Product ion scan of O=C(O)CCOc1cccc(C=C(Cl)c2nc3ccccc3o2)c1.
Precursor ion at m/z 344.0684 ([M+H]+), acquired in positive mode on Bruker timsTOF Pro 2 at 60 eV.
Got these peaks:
115.055|6
152.063|9
165.011|6 C9H6ClO+
165.070|8
178.066|7
179.073|6
180.081|14
190.065|23 C14H8N+
191.073|44 C14H9N+
206.060|8 C14H8NO+
207.068|62 C14H9NO+
208.076|42 C14H10NO+
218.061|17 C15H8NO+
219.068|17 C15H9NO+
220.076|42 C15H10NO+
236.071|41 C15H10NO2+
241.031|7
242.037|100 C14H9ClNO+
254.038|8 C15H9ClNO+
270.032|25 C15H9ClNO2+
Ion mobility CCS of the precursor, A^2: 184.5
